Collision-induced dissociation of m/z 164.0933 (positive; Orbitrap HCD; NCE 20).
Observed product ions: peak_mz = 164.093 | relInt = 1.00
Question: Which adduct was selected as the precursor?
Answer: [M+H]+
Question: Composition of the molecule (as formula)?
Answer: C7H9N5
